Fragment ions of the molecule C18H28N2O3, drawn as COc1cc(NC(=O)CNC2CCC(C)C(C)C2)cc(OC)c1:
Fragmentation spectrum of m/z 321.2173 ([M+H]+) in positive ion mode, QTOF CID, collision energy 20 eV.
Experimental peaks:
HIGH: m/z 140.144 [C9H18N+],154.087 [C8H12NO2+],211.108 [C10H15N2O3+],321.218 [C18H29N2O3+]
LOW: m/z 70.066 [C4H8N+],109.102 [C8H13+],111.118 [C8H15+],194.082 [C10H12NO3+]
CCS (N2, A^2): 187.2
